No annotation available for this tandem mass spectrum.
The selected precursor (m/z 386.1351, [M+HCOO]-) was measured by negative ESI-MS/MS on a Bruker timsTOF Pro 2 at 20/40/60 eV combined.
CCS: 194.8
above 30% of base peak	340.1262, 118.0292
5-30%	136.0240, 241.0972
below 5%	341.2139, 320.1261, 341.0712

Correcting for [M+HCOO]-, the parent compound comes out at 386.1351 - 44.9982 = 341.1369 Da.
57 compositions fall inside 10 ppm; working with C16H18F3N3O2 (+5.2 ppm; RDBE 8).
Going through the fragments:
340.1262 C16H17F3N3O2-, loss of formic acid from the adduct (CH2O2)
241.0972 C14H13N2O2-, loss of C3H6F3NO2
118.0292 C7H4NO-, loss of C10H15F3N2O3
Structure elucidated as O=C(NCC(F)(F)F)C1CCN(Cc2nc3ccccc3o2)CC1; its formula is C16H18F3N3O2.
